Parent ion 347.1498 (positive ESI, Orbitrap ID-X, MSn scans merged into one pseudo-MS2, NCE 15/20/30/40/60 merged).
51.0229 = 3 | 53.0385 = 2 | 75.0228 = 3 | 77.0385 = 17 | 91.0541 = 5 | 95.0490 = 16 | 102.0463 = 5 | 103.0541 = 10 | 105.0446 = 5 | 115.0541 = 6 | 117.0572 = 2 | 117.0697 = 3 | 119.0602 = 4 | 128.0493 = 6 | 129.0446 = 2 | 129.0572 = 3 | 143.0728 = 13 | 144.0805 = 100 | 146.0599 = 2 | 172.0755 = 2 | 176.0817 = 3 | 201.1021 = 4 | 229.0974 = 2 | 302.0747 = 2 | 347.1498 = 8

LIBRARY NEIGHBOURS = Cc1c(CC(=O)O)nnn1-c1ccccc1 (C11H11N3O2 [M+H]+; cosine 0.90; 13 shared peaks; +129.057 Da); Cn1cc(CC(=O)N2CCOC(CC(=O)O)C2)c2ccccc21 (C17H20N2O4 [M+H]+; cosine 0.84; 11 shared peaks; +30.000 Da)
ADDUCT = [M+H]+
NEUTRAL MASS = 346.1430
FORMULA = C20H18N4O2
PRECURSOR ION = C20H19N4O2+
FRAGMENTS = 201.1021 C12H13N2O+, 144.0805 C10H10N+, 143.0728 C10H9N+, 128.0493 C9H6N+, 119.0602 C7H7N2+, 115.0541 C9H7+, 77.0385 C6H5+, 75.0228 C6H3+
SMILES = Cn1cc(CC(=O)NCc2nc(-c3ccccc3)no2)c2ccccc21
